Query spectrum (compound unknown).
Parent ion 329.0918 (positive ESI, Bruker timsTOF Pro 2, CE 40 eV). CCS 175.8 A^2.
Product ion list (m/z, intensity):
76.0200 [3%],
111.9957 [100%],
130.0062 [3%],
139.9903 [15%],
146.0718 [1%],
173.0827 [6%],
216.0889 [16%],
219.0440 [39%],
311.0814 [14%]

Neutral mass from [M+H]+: 329.0918 - 1.0073 = 328.0845 Da.
Of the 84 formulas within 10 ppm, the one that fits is C15H13ClN6O (+1.8 ppm, RDBE 12).
Fragment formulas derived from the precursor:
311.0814 C15H12ClN6+, loss of water (H2O)
219.0440 C10H8ClN4+, loss of C5H6N2O
216.0889 C10H10N5O+, loss of C5H4ClN
173.0827 C9H9N4+, loss of C6H5ClN2O
139.9903 C6H3ClNO+, loss of C9H11N5
111.9957 C5H3ClN+, loss of C10H11N5O
76.0200 C5H2N+, loss of C10H12ClN5O
Pieces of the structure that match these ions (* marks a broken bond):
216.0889 *C(=O)Nc1cc(C)nn1-c1ccc(C)nn1
173.0827 *c1cc(C)nn1-c1ccc(C)nn1
139.9903 *C(=O)c1ccc(Cl)cn1
111.9957 *c1ccc(Cl)cn1
So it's N(C(=O)c1ccc(Cl)cn1)c1cc(C)nn1-c1ccc(C)nn1, which fits C15H13ClN6O.
